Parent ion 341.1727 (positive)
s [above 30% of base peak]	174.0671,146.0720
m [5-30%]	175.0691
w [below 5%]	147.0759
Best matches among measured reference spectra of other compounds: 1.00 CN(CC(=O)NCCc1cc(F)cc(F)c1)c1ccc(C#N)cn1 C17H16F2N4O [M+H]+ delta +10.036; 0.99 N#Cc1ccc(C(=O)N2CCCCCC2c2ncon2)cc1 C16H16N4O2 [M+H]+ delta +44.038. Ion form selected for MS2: [M+H]+. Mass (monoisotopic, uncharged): 340.1648. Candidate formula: C17H20N6O2. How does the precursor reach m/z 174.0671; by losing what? C8H13N3O. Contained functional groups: amide, nitrile, pyridine, piperidine. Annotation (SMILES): Cc1noc(C2CCN(C(=O)CN(C)c3ccc(C#N)cn3)CC2)n1. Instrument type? Bruker timsTOF Pro 2. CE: 20 eV. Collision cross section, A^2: 254.0.
